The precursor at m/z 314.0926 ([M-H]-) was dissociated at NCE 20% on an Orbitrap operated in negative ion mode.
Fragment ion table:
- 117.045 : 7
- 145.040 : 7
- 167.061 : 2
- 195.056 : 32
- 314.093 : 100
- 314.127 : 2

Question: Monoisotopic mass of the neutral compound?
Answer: 315.1008
Question: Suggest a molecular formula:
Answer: C19H13N3O2
Question: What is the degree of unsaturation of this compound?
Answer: 15
Question: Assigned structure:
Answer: N(C(=O)c1ccc2ccccc2c1)c1nnc(-c2ccccc2)o1
